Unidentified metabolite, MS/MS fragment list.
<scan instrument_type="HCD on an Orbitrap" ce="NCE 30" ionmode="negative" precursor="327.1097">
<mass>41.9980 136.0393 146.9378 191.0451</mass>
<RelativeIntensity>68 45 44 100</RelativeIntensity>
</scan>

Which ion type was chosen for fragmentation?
[M-H]-
Deduce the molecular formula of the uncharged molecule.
C16H16N4O4
Structure, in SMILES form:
O=C(Nc1ccc2c(c1)OCO2)N1CC(c2nc(C3CC3)no2)C1
